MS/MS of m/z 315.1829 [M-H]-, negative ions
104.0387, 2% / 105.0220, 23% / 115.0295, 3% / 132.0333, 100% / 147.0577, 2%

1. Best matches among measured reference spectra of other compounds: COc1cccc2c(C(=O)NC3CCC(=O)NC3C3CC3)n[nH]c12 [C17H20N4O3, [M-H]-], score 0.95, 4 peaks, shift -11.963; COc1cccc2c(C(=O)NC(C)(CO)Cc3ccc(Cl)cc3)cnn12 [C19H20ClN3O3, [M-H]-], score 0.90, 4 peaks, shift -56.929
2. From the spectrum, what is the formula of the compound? C17H24N4O2
3. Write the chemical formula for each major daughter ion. 132.0333 C7H4N2O-
4. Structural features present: amide; methoxy; tertiary amine; benzene ring; piperidine; pyrazole
5. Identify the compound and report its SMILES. CCN1CCCC(CNC(=O)c2n[nH]c3c(OC)cccc23)C1
6. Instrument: Bruker timsTOF Pro 2
7. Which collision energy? 60 eV
8. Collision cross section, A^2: 186.3
